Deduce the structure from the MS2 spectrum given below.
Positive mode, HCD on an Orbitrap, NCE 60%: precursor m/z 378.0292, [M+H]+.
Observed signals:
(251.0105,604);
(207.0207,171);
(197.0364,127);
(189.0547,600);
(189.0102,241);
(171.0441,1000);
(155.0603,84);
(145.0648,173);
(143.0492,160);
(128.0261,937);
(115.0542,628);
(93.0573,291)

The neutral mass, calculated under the [M+H]+ assumption, is 378.0292 - 1.0073 = 377.0219 Da.
Of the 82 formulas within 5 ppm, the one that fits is C17H13ClNO5P (-0.2 ppm, RDBE 12).
How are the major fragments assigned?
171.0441 C11H7O2+, loss of C6H7ClNO3P
145.0648 C10H9O+, loss of C7H5ClNO4P
143.0492 C10H7O+, loss of C7H7ClNO4P
128.0261 C6H7ClN+, loss of C11H7O5P
115.0542 C9H7+, loss of C8H7ClNO5P
93.0573 C6H7N+, loss of C11H7ClO5P
Class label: Naphthalenes / Naphthalenecarboxylic acids and derivatives
Record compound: Naphthol AS-E phosphate [C17H13ClNO5P] c1c(OP(=O)(O)O)c(C(=O)Nc2ccc(Cl)cc2)cc2ccccc12
